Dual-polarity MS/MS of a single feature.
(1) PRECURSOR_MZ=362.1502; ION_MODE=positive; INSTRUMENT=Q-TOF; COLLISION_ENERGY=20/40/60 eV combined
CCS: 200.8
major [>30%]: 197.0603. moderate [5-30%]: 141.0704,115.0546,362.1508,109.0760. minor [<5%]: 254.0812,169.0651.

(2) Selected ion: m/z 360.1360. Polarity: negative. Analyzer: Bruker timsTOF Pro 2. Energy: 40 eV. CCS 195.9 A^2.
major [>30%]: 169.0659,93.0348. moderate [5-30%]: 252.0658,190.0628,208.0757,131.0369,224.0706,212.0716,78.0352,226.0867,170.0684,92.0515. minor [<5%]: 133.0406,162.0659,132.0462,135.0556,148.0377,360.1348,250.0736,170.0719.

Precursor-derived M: 361.1429 from 362.1502 as [M+H]+; 361.1433 from 360.1360 as [M-H]-.
1. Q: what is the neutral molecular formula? C21H19N3O3
2. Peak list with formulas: from the [M+H]+ precursor, 254.0812 C15H12NO3+; 197.0603 C13H9O2+; 141.0704 C11H9+; 109.0760 C6H9N2+
3. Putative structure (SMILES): n1ccc(CNC(=O)CNC(=O)c2ccc(Oc3ccccc3)cc2)cc1
4. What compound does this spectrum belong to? 2-[(4-phenoxyphenyl)formamido]-N-[(pyridin-4-yl)methyl]acetamide
